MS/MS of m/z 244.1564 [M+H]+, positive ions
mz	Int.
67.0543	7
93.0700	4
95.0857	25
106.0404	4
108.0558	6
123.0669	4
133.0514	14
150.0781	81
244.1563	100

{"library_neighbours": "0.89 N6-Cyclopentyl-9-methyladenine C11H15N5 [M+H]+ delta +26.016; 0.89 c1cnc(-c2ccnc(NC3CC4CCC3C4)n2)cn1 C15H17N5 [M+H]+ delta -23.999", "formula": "C13H17N5", "fragments": "150.0781 C6H8N5+, 133.0514 C6H5N4+, 95.0857 C7H11+, 93.0700 C7H9+, 67.0543 C5H7+", "groups": "imidazole; pyrimidine", "smiles": "Cn1cnc2c(NC3CC4CCC3C4)ncnc21", "instrument": "Bruker timsTOF Pro 2", "collision_energy": "stepped 20/40/60 eV", "ccs": "156.4"}
